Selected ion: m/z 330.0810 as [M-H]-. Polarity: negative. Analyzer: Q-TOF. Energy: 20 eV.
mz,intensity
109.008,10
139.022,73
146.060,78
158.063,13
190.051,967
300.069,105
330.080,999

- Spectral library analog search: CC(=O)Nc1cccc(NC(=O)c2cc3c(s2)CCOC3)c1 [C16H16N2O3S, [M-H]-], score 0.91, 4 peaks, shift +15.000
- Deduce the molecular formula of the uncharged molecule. C17H17NO4S
- Annotate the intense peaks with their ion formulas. 300.069 C16H14NO3S-; 190.051 C10H8NO3-; 146.060 C9H8NO-; 139.022 C7H7OS-
- From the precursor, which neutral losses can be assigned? CH2O (formaldehyde) to 300.069
- Anyone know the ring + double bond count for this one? 10
- Name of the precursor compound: 3-(4-{4H,6H,7H-thieno[3,2-c]pyran-2-amido}phenyl)propanoic acid
- Enter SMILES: O=C(O)CCc1ccc(NC(=O)c2cc3c(s2)CCOC3)cc1
